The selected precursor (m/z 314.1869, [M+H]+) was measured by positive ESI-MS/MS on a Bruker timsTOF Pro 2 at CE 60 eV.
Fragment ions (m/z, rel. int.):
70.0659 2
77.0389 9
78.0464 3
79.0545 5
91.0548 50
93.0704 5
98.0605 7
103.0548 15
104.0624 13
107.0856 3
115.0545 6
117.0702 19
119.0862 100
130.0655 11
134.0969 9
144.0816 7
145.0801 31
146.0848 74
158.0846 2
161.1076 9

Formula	C18H23N3O2
Groups	amide; benzene ring; pyrrolidine
Smiles	CCC(=O)N1CCC(c2nc(Cc3cc(C)cc(C)c3)no2)C1
